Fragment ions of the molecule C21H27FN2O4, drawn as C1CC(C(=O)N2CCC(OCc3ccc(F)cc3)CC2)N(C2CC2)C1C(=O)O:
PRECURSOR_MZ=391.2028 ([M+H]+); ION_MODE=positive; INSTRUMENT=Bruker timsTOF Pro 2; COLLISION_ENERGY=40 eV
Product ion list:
(68.050) 5 "C4H6N+" | (108.081) 27 "C7H10N+" | (109.045) 8 "C7H6F+" | (110.097) 16 "C7H12N+" | (126.092) 4 "C7H12NO+" | (154.087) 100 "C8H12NO2+" | (156.102) 4 "C8H14NO2+" | (345.198) 3 "C20H26FN2O2+"
Collision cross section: 193.1
